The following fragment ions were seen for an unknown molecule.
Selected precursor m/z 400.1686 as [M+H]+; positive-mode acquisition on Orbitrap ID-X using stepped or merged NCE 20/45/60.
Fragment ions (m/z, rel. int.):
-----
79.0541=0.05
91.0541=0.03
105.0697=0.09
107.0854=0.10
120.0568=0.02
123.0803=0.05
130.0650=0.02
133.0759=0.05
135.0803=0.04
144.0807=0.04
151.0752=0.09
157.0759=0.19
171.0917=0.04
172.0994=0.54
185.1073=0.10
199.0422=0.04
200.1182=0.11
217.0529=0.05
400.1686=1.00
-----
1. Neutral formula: C21H25N3O3S
2. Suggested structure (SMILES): c1cc(-c2ccc(CCNS(=O)(=O)c3cc(C)c(C)cc3OC)cc2)n(C)n1
